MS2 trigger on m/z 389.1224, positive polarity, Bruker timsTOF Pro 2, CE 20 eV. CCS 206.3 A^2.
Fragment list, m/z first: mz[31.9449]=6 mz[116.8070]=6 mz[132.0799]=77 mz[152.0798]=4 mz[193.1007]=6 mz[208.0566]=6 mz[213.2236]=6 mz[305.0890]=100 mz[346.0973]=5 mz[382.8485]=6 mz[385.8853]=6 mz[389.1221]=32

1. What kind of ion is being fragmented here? [M+H]+
2. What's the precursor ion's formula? C19H16F3N4O2+
3. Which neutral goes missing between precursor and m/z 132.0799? C10H6F3N3O2
4. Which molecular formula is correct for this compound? C19H15F3N4O2
5. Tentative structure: Cc1nnc(C2Cc3ccccc3CN2C(=O)c2ccc(C(F)(F)F)nc2)o1
